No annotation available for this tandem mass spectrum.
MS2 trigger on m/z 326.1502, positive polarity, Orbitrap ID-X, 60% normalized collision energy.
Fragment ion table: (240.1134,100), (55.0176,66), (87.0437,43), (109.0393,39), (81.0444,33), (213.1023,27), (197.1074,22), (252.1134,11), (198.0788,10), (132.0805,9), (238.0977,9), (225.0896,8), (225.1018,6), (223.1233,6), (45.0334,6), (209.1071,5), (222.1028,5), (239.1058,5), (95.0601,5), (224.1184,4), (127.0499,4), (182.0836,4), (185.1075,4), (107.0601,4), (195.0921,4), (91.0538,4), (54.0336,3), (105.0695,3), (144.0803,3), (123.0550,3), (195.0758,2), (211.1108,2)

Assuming [M+H]+, subtracting the adduct gives 326.1502 - 1.0073 = 325.1429 Da for the neutral.
20 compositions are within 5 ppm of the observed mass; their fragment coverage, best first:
C18H19N3O3 +0.9 ppm, 100%
C12H20N7O2P +4.0 ppm, 100%
C9H21FN7O3P +0.5 ppm, 95%
C10H23N5O5S +2.9 ppm, 85%
C15H20FN3O4 -2.6 ppm, 81%
Tie-break: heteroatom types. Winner C18H19N3O3 (+0.9 ppm, RDBE 11); runner-up C12H20N7O2P needs more element kinds.
Consistent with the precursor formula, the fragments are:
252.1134 C15H14N3O+, loss of C3H6O2 (methyl acetate or propionic acid)
240.1134 C14H14N3O+, loss of C4H6O2
238.0977 C14H12N3O+, loss of C4H8O2
224.1184 C14H14N3+, loss of C4H6O3
222.1028 C14H12N3+, loss of C4H8O3
91.0538 C7H7+, loss of C11H13N3O3
87.0437 C4H7O2+, loss of C14H13N3O
55.0176 C3H3O+, loss of C15H17N3O2
45.0334 C2H5O+, loss of C16H15N3O2
Output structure COC(=O)CCn1ccn2nc(-c3ccc(C)c(C)c3)cc2c1=O, formula C18H19N3O3.
